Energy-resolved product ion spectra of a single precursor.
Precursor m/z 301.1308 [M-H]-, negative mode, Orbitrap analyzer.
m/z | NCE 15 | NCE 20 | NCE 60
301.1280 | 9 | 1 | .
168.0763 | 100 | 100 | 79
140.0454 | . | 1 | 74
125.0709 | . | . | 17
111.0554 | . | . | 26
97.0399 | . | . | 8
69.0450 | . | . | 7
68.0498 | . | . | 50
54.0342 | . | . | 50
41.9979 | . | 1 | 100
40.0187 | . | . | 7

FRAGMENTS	140.0454 C5H6N3O2-, 54.0342 C3H4N-, 41.9979 CNO-
FORMULA	C15H18N4O3
SMILES	O(C)c1ccc(C=NN(CC)c2cc(=O)n(C)c(=O)[nH]2)cc1
